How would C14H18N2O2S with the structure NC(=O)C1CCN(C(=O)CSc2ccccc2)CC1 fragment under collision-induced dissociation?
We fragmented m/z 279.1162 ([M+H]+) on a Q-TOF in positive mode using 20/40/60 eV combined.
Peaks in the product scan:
**faint (below 5%)** 77.038 [C6H5+] 82.065 [C5H8N+]
**moderate (5-30%)** 94.065 [C6H8N+] 234.095 [C13H16NOS+] 262.090 [C14H16NO2S+]
**intense (above 30% of base peak)** 84.081 [C5H10N+] 112.076 [C6H10NO+] 123.027 [C7H7S+] 129.103 [C6H13N2O+] 279.116 [C14H19N2O2S+]
Collision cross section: 162.0
